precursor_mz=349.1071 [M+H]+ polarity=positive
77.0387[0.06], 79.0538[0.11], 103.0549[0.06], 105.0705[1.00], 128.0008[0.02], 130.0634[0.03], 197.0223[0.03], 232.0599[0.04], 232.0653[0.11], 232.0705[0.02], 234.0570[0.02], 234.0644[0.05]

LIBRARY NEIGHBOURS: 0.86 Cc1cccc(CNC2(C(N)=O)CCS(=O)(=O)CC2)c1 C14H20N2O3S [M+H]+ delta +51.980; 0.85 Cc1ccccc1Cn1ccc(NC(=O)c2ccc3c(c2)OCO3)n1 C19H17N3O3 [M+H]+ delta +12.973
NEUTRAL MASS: 348.0989
FORMULA: C16H17ClN4O3
SMILES: N(CCc1ccccc1)c1ncc(Cl)c(C(=O)NCCC(=O)O)n1
INSTRUMENT: Bruker timsTOF Pro 2
COLLISION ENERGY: 40 eV
CCS: 182.9
